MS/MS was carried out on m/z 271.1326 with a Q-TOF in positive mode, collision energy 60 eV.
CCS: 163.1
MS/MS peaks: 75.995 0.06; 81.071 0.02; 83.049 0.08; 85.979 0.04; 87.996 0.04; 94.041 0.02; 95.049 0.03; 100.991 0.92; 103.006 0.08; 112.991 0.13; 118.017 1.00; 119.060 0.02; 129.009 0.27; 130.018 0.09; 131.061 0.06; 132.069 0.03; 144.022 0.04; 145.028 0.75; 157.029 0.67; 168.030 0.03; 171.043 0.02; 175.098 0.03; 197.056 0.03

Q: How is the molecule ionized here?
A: [M+H]+
Q: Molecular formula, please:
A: C12H19ClN4O
Q: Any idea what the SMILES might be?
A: CC(C)C1OCCC1CNc1ncnc(N)c1Cl
